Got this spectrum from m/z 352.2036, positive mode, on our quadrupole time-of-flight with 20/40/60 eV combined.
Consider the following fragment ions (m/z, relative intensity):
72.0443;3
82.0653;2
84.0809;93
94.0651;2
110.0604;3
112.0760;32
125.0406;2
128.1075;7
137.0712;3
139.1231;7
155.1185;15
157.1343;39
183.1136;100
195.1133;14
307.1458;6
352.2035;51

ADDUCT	[M+H]+
NEUTRAL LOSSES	C2H7N (dimethylamine or ethylamine) to 307.1458
FORMULA	C18H26FN3O3
SMILES	CCNC(=O)C1CCCN(C(=O)NC(C)COc2ccc(F)cc2)C1
